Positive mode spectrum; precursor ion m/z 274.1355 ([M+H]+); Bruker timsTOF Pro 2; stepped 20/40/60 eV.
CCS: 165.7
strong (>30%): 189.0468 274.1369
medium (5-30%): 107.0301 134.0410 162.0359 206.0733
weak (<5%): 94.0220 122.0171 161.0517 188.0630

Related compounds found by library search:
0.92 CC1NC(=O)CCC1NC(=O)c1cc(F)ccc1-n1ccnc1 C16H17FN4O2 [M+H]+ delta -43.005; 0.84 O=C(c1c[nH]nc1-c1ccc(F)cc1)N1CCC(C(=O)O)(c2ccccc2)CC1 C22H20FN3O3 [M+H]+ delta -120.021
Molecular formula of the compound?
C15H16FN3O
Unsaturation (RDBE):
9
Compound:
N-cyclopentyl-5-fluoro-2-(1H-imidazol-1-yl)benzamide
Putative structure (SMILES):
O=C(NC1CCCC1)c1cc(F)ccc1-n1ccnc1
